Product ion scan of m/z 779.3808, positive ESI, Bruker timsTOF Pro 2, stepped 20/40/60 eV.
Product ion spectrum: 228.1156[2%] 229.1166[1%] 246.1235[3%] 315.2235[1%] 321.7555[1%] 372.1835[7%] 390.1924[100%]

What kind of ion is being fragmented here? [2M+H]+. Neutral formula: C22H23N5O2. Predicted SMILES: Cc1nc(C(=O)Nc2ccc3c(c2)CCC(=O)N3)nn1-c1ccccc1C(C)C.
